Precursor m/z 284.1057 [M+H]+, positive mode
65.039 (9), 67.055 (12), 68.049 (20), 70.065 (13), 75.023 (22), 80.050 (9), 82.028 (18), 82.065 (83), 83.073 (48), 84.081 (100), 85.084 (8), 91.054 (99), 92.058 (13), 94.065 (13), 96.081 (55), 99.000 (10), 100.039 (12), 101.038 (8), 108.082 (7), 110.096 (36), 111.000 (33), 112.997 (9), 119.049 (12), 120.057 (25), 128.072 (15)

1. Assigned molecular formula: C14H18ClNO3
2. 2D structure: O=C(O)C1CCCN(CCOc2ccccc2Cl)C1
3. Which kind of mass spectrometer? Bruker timsTOF Pro 2
4. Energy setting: 60 eV
5. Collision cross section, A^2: 161.4
